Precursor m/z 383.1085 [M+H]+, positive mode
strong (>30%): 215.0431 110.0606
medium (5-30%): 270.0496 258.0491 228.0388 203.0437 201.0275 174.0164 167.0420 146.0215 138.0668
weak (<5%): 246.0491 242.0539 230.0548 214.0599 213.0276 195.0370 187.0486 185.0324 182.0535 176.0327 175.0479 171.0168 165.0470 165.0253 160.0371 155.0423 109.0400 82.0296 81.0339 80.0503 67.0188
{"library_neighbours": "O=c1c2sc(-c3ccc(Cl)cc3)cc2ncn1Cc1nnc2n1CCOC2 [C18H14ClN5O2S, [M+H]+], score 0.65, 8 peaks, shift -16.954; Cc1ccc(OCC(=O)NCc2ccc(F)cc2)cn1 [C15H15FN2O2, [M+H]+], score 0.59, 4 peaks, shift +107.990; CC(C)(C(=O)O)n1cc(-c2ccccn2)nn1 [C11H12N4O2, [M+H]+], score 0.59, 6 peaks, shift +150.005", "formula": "C15H13F3N6O3", "smiles": "Cn1c(=O)n(Cc2nnc3n2CCOC3)c(=O)c2ccc(C(F)(F)F)nc21", "instrument": "Bruker timsTOF Pro 2", "collision_energy": "60 eV", "ccs": "182.7"}
